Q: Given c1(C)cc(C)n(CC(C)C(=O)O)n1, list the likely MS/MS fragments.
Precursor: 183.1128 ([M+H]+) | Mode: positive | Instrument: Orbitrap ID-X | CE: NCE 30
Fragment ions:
**intense** 69.033 [C4H5O+]
**moderate** 165.102 [C9H13N2O+],109.076 [C6H9N2+],41.038 [C3H5+],183.113 [C9H15N2O2+],97.076 [C5H9N2+]
**faint** 87.044 [C4H7O2+]
